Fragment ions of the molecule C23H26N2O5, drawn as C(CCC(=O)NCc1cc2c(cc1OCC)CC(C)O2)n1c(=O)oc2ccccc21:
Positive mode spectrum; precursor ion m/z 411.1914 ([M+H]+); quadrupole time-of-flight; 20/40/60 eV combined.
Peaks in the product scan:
S (over 30%): 191.108 [C12H15O2+] | M (5 to 30%): 91.055 [C7H7+] / 119.050 [C8H7O+] / 147.081 [C10H11O+] / 163.076 [C10H11O2+] / 163.112 [C11H15O+] | W (up to 5%): 119.086 [C9H11+] / 121.065 [C8H9O+] / 135.081 [C9H11O+] / 149.060 [C9H9O2+] / 176.071 [C10H10NO2+] / 204.066 [C11H10NO3+]
Collision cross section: 202.5
